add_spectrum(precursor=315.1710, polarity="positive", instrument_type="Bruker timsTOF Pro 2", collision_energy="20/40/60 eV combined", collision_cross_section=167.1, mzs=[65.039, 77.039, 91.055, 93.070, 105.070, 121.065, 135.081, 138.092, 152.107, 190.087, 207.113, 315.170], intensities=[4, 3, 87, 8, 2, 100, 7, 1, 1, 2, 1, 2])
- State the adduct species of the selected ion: [M+H]+
- Identify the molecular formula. C18H22N2O3
- Which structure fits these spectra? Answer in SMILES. COc1ccc(CCNC(=O)NCc2ccccc2OC)cc1
